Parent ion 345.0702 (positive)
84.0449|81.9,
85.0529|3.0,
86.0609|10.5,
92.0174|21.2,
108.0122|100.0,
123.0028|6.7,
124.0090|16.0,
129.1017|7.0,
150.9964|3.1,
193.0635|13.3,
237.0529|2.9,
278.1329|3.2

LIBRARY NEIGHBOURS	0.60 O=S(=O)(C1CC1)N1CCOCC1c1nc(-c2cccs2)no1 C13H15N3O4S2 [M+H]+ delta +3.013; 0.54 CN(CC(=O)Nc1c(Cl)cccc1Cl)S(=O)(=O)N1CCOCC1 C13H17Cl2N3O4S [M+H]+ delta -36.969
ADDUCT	[M+H]+
FORMULA	C12H16N4O4S2
FRAGMENTS	108.0122 C2H6NO2S+; 92.0174 C2H6NOS+; 84.0449 C4H6NO+
RDBE	7
SMILES	n1oc(C2COCCN2S(=O)(=O)N(C)C)nc1-c1cccs1
INSTRUMENT	Bruker timsTOF Pro 2
COLLISION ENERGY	40 eV
